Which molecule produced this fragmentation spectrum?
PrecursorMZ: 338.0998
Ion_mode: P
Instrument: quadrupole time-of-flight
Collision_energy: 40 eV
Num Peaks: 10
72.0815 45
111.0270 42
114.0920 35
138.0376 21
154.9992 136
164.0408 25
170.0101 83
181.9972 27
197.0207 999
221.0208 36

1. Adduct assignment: [M+H]+
2. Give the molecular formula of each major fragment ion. 221.0208 C10H9N2S2+, 197.0207 C8H9N2S2+, 72.0815 C4H10N+
3. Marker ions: 72.0815 = valine immonium
4. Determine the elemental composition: C15H19N3O2S2
5. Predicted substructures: amide, thiophene, thiazole
6. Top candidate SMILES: CC(=O)NC(C(=O)Nc1nc(-c2ccc(C)s2)cs1)C(C)C
7. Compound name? 2-acetamido-3-methyl-N-[4-(5-methylthiophen-2-yl)-1,3-thiazol-2-yl]butanamide
